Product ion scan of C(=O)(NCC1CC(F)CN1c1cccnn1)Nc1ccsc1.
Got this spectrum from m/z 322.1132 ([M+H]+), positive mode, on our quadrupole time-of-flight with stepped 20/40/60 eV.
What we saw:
strong (>30%): 223.100
medium (5-30%): 180.094 160.088 120.056
weak (<5%): 158.072 133.076 132.056 80.050
